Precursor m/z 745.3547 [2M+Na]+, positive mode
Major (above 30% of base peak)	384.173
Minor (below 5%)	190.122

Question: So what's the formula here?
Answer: C19H27N3O2S
Question: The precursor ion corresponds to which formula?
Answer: C38H54N6NaO4S2+
Question: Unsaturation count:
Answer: 8
Question: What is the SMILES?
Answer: O=C(Nc1nc2c(s1)CCCCC2)N1CC2(CCC2)C1C1CCCO1
Question: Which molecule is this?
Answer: N-{4H,5H,6H,7H,8H-cyclohepta[d][1,3]thiazol-2-yl}-1-(oxolan-2-yl)-2-azaspiro[3.3]heptane-2-carboxamide
Question: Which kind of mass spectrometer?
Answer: Bruker timsTOF Pro 2
Question: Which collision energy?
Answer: 40 eV
Question: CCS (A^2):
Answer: 280.9
